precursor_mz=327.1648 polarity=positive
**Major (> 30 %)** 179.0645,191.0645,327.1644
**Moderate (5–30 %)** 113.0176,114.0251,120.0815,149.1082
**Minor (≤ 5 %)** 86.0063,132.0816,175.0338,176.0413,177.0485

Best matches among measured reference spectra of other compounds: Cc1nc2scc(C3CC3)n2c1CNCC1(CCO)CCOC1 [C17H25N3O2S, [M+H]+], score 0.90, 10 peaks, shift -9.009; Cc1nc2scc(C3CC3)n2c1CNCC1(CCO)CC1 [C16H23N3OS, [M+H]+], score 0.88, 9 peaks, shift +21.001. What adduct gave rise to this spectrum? [M+H]+. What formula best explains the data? C18H22N4S. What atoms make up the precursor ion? C18H23N4S+. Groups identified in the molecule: secondary amine; pyridine; imidazole; thiazole. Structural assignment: CCC(NCc1c(C)nc2scc(C3CC3)n12)c1ccncc1. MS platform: Bruker timsTOF Pro 2. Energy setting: 20/40/60 eV combined. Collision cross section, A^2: 173.0.
